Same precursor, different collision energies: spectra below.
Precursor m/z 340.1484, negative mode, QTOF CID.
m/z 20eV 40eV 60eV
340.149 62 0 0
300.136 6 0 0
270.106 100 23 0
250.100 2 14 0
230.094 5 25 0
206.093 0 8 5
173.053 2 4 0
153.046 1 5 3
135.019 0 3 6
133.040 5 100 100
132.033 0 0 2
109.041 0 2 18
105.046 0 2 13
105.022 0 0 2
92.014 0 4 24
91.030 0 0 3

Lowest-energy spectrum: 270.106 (C12H14F2N3O2-) on top. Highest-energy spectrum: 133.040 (C7H5N2O-) on top.
ADDUCT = [M-H]-
FRAGMENTS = 270.106 C12H14F2N3O2-; 250.100 C12H13FN3O2-; 133.040 C7H5N2O-; 109.041 C5H5N2O-; 105.046 C6H5N2-; 92.014 C5H2NO-
FORMULA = C16H21F2N3O3
SMILES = C(Oc1cccc(NC(=O)C2CCCN2C(=O)CCC)n1)C(F)F
NAME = 1-butanoyl-N-[6-(2,2-difluoroethoxy)pyridin-2-yl]pyrrolidine-2-carboxamide
